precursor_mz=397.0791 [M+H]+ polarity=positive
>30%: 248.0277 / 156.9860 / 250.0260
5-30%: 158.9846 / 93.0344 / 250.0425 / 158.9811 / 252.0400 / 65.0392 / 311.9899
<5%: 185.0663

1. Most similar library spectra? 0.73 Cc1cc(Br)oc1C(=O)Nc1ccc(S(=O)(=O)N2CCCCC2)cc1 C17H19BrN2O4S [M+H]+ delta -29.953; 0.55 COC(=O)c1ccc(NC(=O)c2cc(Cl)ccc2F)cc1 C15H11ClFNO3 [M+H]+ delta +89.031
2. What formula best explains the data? C18H18ClFN2O3S
3. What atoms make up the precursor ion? C18H19ClFN2O3S+
4. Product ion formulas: 311.9899 C13H8ClFNO3S+; 250.0425 C13H10ClFNO+; 248.0277 C13H8ClFNO+
5. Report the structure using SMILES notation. N(C(=O)c1ccc(Cl)cc1F)c1ccc(S(=O)(=O)NC2CCCC2)cc1
6. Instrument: Bruker timsTOF Pro 2
7. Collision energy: 40 eV
8. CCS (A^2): 197.9
